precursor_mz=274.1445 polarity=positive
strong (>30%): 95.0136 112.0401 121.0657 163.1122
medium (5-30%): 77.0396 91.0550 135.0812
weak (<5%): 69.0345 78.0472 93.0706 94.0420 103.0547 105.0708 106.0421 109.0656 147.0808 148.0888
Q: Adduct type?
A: [M+H]+
Q: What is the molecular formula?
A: C16H19NO3
Q: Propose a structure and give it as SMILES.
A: COc1ccc(CC(C)(C)NC(=O)c2ccoc2)cc1
Q: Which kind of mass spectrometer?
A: Bruker timsTOF Pro 2
Q: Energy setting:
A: stepped 20/40/60 eV
